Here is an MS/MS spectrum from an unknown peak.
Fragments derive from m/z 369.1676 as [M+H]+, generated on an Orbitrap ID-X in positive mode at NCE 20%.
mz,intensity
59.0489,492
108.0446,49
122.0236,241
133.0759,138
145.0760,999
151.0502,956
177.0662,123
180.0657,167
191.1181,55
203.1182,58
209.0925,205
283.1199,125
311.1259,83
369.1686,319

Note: [M+H]+ assumed; M = 369.1676 - 1.0073 = 368.1603 Da.
Candidates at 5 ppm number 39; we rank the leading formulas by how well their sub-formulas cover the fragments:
C18H20N6O3 +1.7 ppm, 100%
C13H21ClN10O +4.0 ppm, 100%
C16H25N4O4P -2.8 ppm, 97%
C12H21N10O2P +4.5 ppm, 95%
C15H21FN6O4 -1.4 ppm, 94%
Equal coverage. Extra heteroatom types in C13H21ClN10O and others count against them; C18H20N6O3 stands (+1.7 ppm, RDBE 12).
Taking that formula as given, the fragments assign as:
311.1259 C15H15N6O2+, loss of C3H6O
209.0925 C10H13N2O3+, loss of C8H8N4
180.0657 C9H10NO3+, loss of C9H11N5
177.0662 C9H9N2O2+, loss of C9H12N4O
151.0502 C7H7N2O2+, loss of C11H14N4O
133.0759 C8H9N2+, loss of C10H12N4O3
122.0236 C6H4NO2+, loss of C12H17N5O
108.0446 C6H6NO+, loss of C12H15N5O2
59.0489 C3H7O+, loss of C15H14N6O2
The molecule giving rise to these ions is COCCOc1cc(C(=O)NCc2nnnn2-c2ccc(C)cc2)ccn1 (C18H20N6O3).
